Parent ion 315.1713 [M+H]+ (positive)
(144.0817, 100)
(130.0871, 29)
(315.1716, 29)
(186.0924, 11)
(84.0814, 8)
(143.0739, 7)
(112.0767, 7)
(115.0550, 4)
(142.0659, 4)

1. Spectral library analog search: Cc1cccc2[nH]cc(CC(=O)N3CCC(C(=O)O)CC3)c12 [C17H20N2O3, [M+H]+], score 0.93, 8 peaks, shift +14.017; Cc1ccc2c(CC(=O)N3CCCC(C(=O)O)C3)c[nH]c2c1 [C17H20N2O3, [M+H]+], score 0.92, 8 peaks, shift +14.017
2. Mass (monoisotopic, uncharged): 314.1630
3. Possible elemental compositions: C12H28Cl2N4O (0.0 ppm), C15H29ClF2S (-2.0 ppm), C17H27ClO3 (-2.7 ppm), C18H22N2O3 (+3.1 ppm), C13H22F4N2O2 (+7.3 ppm); 36 CHNOPSFCl formulas within 10 ppm
4. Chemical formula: C18H22N2O3
5. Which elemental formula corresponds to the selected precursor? C18H23N2O3+
6. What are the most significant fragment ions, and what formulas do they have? 186.0924 C12H12NO+; 144.0817 C10H10N+; 130.0871 C6H12NO2+
7. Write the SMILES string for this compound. Cc1cccc2c(CCC(=O)N3CCC(C)(C(=O)O)C3)c[nH]c12
8. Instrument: Bruker timsTOF Pro 2
9. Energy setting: stepped 20/40/60 eV
10. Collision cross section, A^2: 174.8
